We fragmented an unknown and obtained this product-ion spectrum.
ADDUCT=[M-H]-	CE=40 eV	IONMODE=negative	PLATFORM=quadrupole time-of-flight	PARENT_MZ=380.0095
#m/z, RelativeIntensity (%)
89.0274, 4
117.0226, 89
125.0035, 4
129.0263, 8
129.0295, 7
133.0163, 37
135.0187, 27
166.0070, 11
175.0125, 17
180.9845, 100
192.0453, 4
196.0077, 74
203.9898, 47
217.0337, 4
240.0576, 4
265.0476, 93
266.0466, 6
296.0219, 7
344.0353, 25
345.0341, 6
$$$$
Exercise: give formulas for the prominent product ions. 344.0353 C13H9F3N3O3S-; 196.0077 C8H6NO3S-; 175.0125 C6H2F3N2O-; 135.0187 C4H2F3N2-; 89.0274 C6H3N-. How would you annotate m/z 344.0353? C13H9F3N3O3S-. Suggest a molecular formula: C13H11ClF3N3O3S. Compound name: N-(2-chloro-5-methanesulfonylphenyl)-2-[3-(trifluoromethyl)-1H-pyrazol-1-yl]acetamide. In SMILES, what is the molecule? CS(=O)(=O)c1ccc(Cl)c(NC(=O)Cn2ccc(C(F)(F)F)n2)c1.
